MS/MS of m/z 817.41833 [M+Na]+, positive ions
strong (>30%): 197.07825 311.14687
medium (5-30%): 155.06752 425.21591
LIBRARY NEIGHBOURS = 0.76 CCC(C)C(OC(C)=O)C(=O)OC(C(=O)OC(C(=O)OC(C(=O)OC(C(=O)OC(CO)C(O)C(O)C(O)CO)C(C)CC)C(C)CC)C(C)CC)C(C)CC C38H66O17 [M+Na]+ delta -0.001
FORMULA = C38H66O17
FRAGMENTS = 425.21591 C22H33O8+, 311.14687 C14H24NaO6+, 197.07825 C8H14NaO4+, 155.06752 C6H12NaO3+
RDBE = 6
CLASS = Carboxylic acids and derivatives / Hexacarboxylic acids and derivatives
SMILES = CCC(C)C(OC(C)=O)C(=O)OC(C(=O)OC(C(=O)OC(C(=O)OC(C(=O)OCC(O)C(O)C(O)C(O)CO)C(C)CC)C(C)CC)C(C)CC)C(C)CC
INSTRUMENT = Orbitrap ID-X
COLLISION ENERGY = NCE 60%
